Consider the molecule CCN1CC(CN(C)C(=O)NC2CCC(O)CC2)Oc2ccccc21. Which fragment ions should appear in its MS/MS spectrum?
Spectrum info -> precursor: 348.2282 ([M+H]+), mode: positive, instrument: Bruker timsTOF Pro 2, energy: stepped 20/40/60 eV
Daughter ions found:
81.0700 (37), 91.0546 (22), 93.0334 (27), 119.0490 (20), 120.0448 (271), 122.0599 (32), 134.0600 (36), 136.0763 (39), 146.0605 (114), 147.0675 (58), 148.0763 (420), 150.0918 (135), 164.1074 (70), 174.0921 (226), 176.1075 (560), 207.1500 (999), 233.1297 (30), 348.2286 (463)
